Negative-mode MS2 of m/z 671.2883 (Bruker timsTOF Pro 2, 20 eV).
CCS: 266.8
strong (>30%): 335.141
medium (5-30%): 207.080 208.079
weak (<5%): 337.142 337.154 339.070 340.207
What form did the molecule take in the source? [2M-H]-
Predicted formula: C20H20N2O3
Determine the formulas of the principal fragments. 335.141 C20H19N2O3-
Rings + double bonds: 12
In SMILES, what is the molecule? c1ccc2c(c1)CC1C(NC(=O)c3ccnc(OC4CCOC4)c3)C21
